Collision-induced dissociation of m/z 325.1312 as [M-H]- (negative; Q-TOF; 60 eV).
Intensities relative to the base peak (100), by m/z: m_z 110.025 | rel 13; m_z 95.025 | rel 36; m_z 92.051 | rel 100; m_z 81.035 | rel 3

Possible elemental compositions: C17H18N4O3 (+1.8 ppm), C12H19ClN8O (+4.4 ppm), C13H24ClFN2O4 (-7.3 ppm), C11H23ClN4O5 (+8.5 ppm), C14H28ClO4P (-8.9 ppm); 44 CHNOPSFCl formulas within 10 ppm
Formula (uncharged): C17H18N4O3
Structure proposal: O=C(Nc1ccccc1)C1CCCN(C(=O)c2ccc(=O)[nH]n2)C1
